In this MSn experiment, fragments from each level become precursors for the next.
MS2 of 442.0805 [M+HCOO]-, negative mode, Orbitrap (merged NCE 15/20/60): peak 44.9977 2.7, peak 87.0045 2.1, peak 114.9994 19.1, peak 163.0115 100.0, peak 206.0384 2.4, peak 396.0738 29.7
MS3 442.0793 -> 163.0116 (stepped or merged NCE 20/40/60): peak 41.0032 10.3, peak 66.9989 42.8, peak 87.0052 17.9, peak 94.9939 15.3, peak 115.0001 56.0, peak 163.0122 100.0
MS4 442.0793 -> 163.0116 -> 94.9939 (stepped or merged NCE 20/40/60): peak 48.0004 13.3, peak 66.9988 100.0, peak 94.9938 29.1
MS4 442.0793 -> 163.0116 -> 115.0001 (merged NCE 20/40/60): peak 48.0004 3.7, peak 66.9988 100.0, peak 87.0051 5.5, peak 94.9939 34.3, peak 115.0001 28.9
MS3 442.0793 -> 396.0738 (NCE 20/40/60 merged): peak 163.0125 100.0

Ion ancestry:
C17H15F3N5O4S- -(CH2O2)-> C16H13F3N5O2S-
Formula: C16H14F3N5O2S
Smiles: Cn1nc(-c2cccs2)cc1C(=O)NCCn1nc(C(F)(F)F)ccc1=O
